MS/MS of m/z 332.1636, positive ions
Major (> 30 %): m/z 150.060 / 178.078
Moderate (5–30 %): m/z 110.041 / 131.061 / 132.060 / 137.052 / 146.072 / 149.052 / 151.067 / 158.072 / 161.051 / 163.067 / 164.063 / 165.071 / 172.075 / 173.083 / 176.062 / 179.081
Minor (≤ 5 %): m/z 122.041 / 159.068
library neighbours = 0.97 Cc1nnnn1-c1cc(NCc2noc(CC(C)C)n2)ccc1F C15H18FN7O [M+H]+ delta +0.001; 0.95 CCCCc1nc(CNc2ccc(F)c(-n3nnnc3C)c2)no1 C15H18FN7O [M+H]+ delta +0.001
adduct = [M+H]+
candidate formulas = C15H18FN7O (+1.9 ppm), C16H26ClNO4 (+3.9 ppm), C12H24F3N3O2S (+6.6 ppm); 44 CHNOPSFCl formulas within 10 ppm
formula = C15H18FN7O
smiles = Cc1nnnn1-c1cc(NCc2noc(C(C)(C)C)n2)ccc1F
instrument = Bruker timsTOF Pro 2
collision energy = 40 eV
ccs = 185.1
